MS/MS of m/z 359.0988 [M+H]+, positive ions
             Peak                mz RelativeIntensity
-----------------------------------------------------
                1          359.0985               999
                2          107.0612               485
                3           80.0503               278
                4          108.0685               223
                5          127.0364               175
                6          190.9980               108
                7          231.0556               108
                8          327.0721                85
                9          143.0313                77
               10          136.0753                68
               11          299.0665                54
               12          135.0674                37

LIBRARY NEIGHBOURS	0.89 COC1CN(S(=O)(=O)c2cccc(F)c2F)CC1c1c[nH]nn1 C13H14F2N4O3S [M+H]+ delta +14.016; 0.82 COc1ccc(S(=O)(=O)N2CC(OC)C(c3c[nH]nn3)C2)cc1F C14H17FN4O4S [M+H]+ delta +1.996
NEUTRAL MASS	358.0911
CANDIDATE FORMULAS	C14H16F2N4O3S (+1.1 ppm), C14H14ClF3N6 (-1.5 ppm), C10H20Cl2N6O4 (-2.2 ppm), C11H16Cl2N10 (-5.9 ppm), C18H18ClF3O2 (-9.0 ppm); 123 CHNOPSFCl formulas within 10 ppm
FORMULA	C14H16F2N4O3S
FRAGMENTS	327.0721 C13H13F2N4O2S+; 190.9980 C7H5F2O2S+; 127.0364 C7H5F2+; 108.0685 C6H8N2+
GROUPS	methoxy, sulfonamide, benzene ring, pyrrolidine, aryl fluoride
SMILES	COC1CN(S(=O)(=O)c2cc(C)c(F)cc2F)CC1c1c[nH]nn1
INSTRUMENT	Bruker timsTOF Pro 2
COLLISION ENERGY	20/40/60 eV combined
CCS	179.6
